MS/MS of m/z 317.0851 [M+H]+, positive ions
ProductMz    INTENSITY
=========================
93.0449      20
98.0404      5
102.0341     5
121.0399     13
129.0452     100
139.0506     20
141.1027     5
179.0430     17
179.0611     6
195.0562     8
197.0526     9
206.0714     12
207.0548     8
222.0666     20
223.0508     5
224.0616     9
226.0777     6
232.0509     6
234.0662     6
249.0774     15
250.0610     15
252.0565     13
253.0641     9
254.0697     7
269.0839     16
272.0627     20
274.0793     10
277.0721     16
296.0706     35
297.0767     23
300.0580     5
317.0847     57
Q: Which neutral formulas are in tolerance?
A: C15H10F2N4O2 (+2.0 ppm), C11H15F3O7 (+2.6 ppm), C11H18F2O6S (-4.4 ppm); 68 CHNOPSFCl formulas within 10 ppm
Q: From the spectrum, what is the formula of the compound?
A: C15H10F2N4O2
Q: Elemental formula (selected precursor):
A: C15H11F2N4O2+
Q: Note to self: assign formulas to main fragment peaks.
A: 297.0767 C15H10FN4O2+, 296.0706 C15H9FN4O2+, 272.0627 C14H8F2N3O+, 222.0666 C13H8N3O+, 179.0430 C9H5F2N2+, 139.0506 C6H7N2O2+, 129.0452 C8H5N2+, 93.0449 C5H5N2+
Q: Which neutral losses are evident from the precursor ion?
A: FH (hydrogen fluoride) to 297.0767; CH3NO (formamide (or NH3 + CO)) to 272.0627
Q: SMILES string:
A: NC(=O)c1cncc(Oc2nc(C(F)F)nc3ccccc23)c1
Q: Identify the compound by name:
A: 5-{[2-(difluoromethyl)quinazolin-4-yl]oxy}pyridine-3-carboxamide
Q: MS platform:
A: Bruker timsTOF Pro 2
Q: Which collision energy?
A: 40 eV
Q: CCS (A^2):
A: 173.1
